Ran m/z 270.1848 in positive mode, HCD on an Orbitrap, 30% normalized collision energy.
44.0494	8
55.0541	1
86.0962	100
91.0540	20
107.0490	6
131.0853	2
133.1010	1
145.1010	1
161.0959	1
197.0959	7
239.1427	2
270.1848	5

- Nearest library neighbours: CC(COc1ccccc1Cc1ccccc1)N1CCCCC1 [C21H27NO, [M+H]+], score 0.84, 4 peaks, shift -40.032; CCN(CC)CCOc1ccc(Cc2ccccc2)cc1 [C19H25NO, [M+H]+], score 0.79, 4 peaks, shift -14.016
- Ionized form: [M+H]+
- Candidate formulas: C18H23NO (-1.6 ppm), C13H23F4N (+3.2 ppm), C11H20FN7 (+4.1 ppm); 5 CHNOPSFCl formulas within 5 ppm
- Formula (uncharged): C18H23NO
- Which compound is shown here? Bifemelane
- Deduced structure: CNCCCCOc1ccccc1Cc1ccccc1
